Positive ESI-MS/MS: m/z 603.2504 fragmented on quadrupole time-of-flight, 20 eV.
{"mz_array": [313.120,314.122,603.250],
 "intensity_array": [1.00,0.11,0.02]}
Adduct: [2M+Na]+
Formula: C12H22N2O4S
Rdbe: 3
